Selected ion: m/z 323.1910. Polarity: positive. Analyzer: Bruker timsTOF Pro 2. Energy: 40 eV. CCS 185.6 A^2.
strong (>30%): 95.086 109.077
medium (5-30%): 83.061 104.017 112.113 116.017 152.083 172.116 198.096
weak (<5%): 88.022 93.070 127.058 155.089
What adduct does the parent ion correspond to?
[M+H]+
Anyone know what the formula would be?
C16H26N4OS
Can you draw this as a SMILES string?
N1(C(=O)NC(C)c2cnn(C)c2)CCSC2(CCCCC2)C1
